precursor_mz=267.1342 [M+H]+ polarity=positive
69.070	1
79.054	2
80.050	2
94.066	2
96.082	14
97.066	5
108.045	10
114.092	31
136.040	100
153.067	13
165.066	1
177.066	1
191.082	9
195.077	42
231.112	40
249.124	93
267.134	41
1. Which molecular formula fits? C13H18N2O4
2. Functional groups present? amide; alcohol; pyrrolidine
3. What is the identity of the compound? 1-(5-cyclopropyl-1,3-oxazole-4-carbonyl)-5-(hydroxymethyl)-5-methylpyrrolidin-3-ol
4. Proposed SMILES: CC1(CO)CC(O)CN1C(=O)c1ncoc1C1CC1
5. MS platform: Bruker timsTOF Pro 2
6. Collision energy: 20 eV
7. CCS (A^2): 159.7
